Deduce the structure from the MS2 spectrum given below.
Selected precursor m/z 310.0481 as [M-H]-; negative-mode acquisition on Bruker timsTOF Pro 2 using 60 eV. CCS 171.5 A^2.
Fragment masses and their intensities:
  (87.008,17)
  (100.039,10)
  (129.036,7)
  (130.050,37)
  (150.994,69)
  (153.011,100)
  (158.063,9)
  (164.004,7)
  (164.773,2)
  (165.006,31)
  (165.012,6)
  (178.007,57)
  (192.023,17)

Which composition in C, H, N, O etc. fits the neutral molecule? C14H14ClNO5. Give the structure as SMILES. O=C(O)C1CN(C(=O)C2Cc3cc(Cl)ccc3O2)CCO1.
